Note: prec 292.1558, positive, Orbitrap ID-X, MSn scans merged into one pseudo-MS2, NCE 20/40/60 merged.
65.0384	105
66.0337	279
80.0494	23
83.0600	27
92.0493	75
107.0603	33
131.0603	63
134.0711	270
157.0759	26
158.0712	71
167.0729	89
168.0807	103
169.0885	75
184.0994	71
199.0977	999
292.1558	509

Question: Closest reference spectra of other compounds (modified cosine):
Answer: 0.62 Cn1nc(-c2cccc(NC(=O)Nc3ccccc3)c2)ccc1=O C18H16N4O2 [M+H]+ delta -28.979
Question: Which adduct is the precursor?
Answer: [M+H]+
Question: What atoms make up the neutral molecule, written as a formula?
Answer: C17H17N5
Question: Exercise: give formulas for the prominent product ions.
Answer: 199.0977 C11H11N4+, 169.0885 C12H11N+, 168.0807 C12H10N+, 167.0729 C12H9N+, 92.0493 C6H6N+
Question: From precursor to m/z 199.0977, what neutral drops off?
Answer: C6H7N
Question: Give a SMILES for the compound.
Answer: Cc1cc(N)nc(Nc2ccc(Nc3ccccc3)cc2)n1
